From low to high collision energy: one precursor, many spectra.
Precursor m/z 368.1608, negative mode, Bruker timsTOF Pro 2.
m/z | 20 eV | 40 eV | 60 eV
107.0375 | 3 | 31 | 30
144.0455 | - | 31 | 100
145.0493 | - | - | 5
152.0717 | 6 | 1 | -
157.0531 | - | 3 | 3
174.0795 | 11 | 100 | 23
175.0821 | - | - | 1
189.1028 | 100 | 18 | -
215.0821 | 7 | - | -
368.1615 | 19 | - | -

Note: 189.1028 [C11H13N2O-] is the top peak at low CE, replaced by 144.0455 [C9H6NO-] once the energy is high.
How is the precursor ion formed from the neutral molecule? [M-H]-. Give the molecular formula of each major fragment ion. 189.1028 C11H13N2O-; 144.0455 C9H6NO-; 107.0375 C6H5NO-. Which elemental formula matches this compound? C20H23N3O4. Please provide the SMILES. COCOc1ccc(NC(=O)NCCc2c[nH]c3ccc(OC)cc23)cc1.
